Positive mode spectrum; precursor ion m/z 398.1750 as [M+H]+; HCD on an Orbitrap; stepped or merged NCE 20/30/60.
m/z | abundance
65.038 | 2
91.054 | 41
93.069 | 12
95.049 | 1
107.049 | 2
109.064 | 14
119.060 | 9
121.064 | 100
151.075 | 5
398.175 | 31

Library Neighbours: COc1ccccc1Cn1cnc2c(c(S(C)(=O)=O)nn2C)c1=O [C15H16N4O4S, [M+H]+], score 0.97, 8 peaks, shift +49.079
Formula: C26H23NO3
Smiles: COc1ccccc1Cn1cc(C(=O)c2ccc(C)c(C)c2)c(=O)c2ccccc21
